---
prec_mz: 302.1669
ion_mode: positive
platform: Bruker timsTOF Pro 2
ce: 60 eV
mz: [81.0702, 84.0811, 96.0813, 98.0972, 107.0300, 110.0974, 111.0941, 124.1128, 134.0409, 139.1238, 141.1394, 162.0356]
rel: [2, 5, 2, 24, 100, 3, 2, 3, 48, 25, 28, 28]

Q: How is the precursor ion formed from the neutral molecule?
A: [M+H]+
Q: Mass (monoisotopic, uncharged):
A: 301.1590
Q: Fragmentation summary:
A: 162.0356 C9H5FNO+, 141.1394 C8H17N2+, 139.1238 C8H15N2+, 134.0409 C8H5FN+, 110.0974 C7H12N+, 98.0972 C6H12N+, 84.0811 C5H10N+
Q: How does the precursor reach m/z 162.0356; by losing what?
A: C8H16N2
Q: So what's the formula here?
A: C17H20FN3O
Q: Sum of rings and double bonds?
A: 9
Q: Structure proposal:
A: O=C(c1cc2c(F)cccc2[nH]1)N1CCN2CCCCC2C1
